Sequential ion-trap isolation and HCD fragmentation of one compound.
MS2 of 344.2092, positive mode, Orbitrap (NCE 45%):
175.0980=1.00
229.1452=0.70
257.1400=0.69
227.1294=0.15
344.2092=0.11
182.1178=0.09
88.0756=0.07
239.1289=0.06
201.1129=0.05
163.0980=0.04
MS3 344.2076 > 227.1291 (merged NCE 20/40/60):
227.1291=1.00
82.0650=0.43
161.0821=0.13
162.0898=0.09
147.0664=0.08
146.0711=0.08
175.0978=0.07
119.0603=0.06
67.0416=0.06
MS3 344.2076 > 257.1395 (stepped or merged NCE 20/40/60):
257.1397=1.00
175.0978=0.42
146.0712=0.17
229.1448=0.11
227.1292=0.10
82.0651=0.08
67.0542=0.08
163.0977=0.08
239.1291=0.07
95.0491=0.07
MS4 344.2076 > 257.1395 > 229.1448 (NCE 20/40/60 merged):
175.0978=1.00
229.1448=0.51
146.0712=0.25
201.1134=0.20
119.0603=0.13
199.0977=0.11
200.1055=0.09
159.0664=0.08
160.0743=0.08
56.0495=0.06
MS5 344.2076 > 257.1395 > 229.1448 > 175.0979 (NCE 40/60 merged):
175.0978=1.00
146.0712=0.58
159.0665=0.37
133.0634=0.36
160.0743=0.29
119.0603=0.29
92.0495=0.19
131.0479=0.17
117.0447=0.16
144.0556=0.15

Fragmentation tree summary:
C18H26N5O2+ -(C5H11NO2)-> C13H15N4+
C18H26N5O2+ -(C4H9NO)-> C14H17N4O+ -(CO)-> C13H17N4+ -(C4H6)-> C9H11N4+
1. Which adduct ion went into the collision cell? [M+H]+
2. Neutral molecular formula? C18H25N5O2
3. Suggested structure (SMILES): CCc1c[nH]c2ncnc(N3CCC(C(=O)N4CCOCC4)CC3)c12
